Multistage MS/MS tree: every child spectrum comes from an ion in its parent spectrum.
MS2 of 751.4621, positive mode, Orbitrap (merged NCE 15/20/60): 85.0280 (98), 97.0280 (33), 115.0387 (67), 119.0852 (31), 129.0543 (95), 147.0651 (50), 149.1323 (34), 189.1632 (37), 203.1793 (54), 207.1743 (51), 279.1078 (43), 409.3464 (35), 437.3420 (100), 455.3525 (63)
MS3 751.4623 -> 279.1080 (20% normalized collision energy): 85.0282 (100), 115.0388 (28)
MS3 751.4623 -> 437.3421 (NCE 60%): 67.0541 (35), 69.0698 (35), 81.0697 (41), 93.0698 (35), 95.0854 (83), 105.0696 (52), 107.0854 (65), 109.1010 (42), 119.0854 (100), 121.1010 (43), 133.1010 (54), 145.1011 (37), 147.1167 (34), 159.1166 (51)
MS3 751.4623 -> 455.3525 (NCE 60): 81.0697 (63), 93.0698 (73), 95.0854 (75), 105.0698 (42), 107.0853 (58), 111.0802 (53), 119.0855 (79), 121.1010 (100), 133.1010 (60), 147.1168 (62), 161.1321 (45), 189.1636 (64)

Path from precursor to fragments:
C41H67O12+ -(C30H48O4)-> C11H19O8+
C41H67O12+ -(C11H22O10)-> C30H45O2+
C41H67O12+ -(C11H20O9)-> C30H47O3+
adduct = [M+H]+
formula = C41H66O12
np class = Terpenoids; Triterpenoids; Oleanane triterpenoids
smiles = CC1OC(OC2C(OC3CCC4(C)C(CCC5(C)C4CC=C4C6CC(C)(C)CCC6(C(=O)O)CCC45C)C3(C)CO)OCC(O)C2O)C(O)C(O)C1O
name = alpha-Hederin
reported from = Hedera helix, Kalopanax septemlobus, Hedera taurica and others
